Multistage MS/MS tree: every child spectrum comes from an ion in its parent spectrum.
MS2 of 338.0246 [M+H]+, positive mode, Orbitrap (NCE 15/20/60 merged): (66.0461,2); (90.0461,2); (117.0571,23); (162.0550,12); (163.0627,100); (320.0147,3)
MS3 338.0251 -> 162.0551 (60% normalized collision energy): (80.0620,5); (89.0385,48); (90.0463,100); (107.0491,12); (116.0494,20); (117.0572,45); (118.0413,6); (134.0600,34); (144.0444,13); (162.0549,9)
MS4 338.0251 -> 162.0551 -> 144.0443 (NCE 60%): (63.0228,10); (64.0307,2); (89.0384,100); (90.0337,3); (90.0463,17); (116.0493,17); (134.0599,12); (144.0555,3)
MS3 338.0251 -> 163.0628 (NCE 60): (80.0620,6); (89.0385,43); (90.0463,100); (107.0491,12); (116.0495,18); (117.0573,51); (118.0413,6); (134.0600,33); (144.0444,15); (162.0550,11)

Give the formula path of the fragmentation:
C15H13ClNO4S+ -(C6H5ClO2S)-> C9H8NO2+ -(H2O)-> C9H6NO+
C15H13ClNO4S+ -(C6H4ClO2S)-> C9H9NO2+
Formula: C15H12ClNO4S
Smiles: O=C(O)c1cccc2c1N(S(=O)(=O)c1ccccc1Cl)CC2
